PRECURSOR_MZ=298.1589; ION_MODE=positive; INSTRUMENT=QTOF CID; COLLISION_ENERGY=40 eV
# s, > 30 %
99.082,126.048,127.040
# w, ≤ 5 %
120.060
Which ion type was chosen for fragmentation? [M+H]+
MolecularFormula: C14H23N3O2S
Which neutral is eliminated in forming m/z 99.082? C8H13N3OS
Ring/double-bond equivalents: 5
Assigned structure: Cc1cnc(C(C)NC(=O)N(C)CC2CCOCC2)s1
